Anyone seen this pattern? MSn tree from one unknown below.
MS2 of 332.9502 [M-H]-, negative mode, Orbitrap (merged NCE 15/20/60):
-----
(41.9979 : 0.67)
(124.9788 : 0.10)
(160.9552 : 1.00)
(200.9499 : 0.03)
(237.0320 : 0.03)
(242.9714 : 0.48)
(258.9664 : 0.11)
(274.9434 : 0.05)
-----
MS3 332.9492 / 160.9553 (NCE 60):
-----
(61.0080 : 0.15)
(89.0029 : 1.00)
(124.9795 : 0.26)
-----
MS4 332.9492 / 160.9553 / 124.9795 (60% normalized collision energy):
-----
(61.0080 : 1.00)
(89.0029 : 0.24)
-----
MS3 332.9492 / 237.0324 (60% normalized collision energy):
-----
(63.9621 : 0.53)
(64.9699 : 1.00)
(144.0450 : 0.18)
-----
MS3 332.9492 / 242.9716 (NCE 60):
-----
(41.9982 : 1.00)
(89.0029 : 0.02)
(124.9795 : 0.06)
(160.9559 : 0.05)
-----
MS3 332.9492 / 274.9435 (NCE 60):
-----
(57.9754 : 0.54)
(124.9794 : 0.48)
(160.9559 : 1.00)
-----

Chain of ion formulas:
C11H7Cl2N2O4S-, minus C2H2O2S gives C9H5Cl2N2O2-
C11H7Cl2N2O4S-, minus C2H2O2 gives C9H5Cl2N2O2S-
Suggest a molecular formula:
C11H8Cl2N2O4S
Which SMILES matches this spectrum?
O=C(O)CSc1nnc(COc2ccc(Cl)cc2Cl)o1
